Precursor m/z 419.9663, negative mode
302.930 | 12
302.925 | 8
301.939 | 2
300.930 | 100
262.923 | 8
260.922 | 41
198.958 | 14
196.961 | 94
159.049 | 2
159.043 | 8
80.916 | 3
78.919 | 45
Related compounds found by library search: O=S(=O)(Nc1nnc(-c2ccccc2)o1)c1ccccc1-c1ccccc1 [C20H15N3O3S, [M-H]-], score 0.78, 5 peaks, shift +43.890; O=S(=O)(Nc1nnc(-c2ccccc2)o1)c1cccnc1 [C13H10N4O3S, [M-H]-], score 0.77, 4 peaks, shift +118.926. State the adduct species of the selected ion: [M-H]-. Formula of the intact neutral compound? C16H12BrN3O4S. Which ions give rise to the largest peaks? 260.922 C8H6BrO3S-; 196.961 C8H6BrO-; 78.919 Br-. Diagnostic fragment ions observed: 78.919 = bromide. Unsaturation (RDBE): 12. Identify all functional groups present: sulfonamide, benzene ring, aryl bromide. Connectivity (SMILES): O1CCc2cc(Br)cc(S(=O)(=O)Nc3nnc(-c4ccccc4)o3)c21. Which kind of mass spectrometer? Bruker timsTOF Pro 2. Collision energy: 40 eV. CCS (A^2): 186.2.
